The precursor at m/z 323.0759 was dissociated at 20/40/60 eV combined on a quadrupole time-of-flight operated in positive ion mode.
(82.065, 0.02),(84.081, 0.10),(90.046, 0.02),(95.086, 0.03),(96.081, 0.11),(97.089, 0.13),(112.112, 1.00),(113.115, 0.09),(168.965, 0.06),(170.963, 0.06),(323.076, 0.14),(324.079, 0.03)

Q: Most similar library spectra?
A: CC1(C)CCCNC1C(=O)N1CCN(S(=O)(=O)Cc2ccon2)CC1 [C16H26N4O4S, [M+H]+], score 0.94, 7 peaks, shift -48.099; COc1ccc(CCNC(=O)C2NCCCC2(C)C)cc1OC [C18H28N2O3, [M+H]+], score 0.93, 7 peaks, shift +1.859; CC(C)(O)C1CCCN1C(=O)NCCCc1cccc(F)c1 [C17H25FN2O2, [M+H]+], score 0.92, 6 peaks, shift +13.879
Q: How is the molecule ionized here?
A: [M+H-H2O]+
Q: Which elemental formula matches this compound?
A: C15H21BrN2O2
Q: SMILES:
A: CC(C)(O)C1CCCN1C(=O)NCc1ccc(Br)cc1
